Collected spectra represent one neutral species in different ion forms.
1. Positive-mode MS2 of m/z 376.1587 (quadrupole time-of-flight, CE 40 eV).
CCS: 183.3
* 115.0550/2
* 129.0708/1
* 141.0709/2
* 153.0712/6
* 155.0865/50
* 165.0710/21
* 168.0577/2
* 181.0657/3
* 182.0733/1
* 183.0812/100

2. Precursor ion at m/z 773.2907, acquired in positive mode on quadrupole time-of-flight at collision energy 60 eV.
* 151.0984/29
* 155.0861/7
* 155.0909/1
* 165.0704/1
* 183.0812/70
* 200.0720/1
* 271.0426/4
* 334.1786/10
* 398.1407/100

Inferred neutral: 375.1514 from 376.1587 as [M+H]+, 375.1507 from 773.2907 as [2M+Na]+
FORMULA: C20H25NO4S
FRAGMENTS: from the [M+H]+ precursor, 183.0812 C13H11O+, 181.0657 C13H9O+, 165.0710 C13H9+, 155.0865 C12H11+, 153.0712 C12H9+
SMILES: CC(C(=O)NC(C)(C)C)S(=O)(=O)Cc1ccccc1Oc1ccccc1
NAME: N-tert-butyl-2-[(2-phenoxyphenyl)methanesulfonyl]propanamide
